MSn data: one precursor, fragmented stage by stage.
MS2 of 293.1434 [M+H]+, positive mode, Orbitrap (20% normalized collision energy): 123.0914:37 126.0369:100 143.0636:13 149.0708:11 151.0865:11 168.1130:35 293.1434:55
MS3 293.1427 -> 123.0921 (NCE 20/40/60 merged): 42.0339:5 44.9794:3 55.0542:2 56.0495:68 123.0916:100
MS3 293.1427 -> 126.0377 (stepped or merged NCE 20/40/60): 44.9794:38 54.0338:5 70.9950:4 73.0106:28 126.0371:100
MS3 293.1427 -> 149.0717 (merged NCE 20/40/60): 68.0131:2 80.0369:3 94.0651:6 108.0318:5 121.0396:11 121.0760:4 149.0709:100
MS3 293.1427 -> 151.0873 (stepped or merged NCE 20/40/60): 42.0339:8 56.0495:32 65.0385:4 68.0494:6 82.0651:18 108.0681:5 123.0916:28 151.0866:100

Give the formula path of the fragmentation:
C14H21N4OS+ -(C7H10N2OS)-> C7H11N2+
C14H21N4OS+ -(C8H13N3O)-> C6H8NS+
C14H21N4OS+ -(C6H12N2S)-> C8H9N2O+
C14H21N4OS+ -(C6H10N2S)-> C8H11N2O+
{"formula": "C14H20N4OS", "smiles": "Cc1csc(C(C)NC(=O)Cc2c(C)nn(C)c2C)n1"}
